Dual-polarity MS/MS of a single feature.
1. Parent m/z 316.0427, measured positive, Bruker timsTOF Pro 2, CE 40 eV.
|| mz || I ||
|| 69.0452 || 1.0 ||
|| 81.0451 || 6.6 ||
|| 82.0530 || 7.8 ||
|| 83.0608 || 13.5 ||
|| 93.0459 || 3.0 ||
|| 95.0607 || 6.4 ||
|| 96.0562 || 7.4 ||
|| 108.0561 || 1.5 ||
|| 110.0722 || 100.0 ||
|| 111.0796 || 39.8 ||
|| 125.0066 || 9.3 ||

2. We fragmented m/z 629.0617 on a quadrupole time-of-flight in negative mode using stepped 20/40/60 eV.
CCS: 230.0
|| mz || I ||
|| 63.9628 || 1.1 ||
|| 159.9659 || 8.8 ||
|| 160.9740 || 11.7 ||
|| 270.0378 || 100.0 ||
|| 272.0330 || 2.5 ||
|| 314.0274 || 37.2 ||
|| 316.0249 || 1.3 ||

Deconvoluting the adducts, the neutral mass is 315.0354 from 316.0427 as [M+H]+; 315.0345 from 629.0617 as [2M-H]-.
Based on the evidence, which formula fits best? C11H13N3O4S2. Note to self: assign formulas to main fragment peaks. from the [M+H]+ precursor, 125.0066 C6H5OS+, 110.0722 C5H8N3+, 96.0562 C4H6N3+, 83.0608 C4H7N2+, 82.0530 C4H6N2+. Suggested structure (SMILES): Cc1cc(S(=O)(=O)N(C)c2ccn(C)n2)sc1C(=O)O.
